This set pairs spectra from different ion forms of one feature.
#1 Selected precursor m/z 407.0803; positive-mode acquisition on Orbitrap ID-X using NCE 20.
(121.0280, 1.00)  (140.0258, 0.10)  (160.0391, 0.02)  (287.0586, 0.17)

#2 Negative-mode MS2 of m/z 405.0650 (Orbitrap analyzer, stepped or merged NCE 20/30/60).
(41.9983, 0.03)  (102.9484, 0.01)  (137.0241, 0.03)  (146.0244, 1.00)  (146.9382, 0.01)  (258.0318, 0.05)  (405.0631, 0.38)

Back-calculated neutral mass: 406.0730 from 407.0803 as [M+H]+; 406.0723 from 405.0650 as [M-H]-.
Q: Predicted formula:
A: C22H15ClN2O4
Q: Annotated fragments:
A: from the [M+H]+ precursor, 287.0586 C15H12ClN2O2+; 140.0258 C7H7ClN+; 121.0280 C7H5O2+
Q: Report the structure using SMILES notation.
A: O=C(Nc1ccc(Cl)cc1CN1C(=O)c2ccccc2C1=O)c1ccccc1O
Q: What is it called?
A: CPPHA
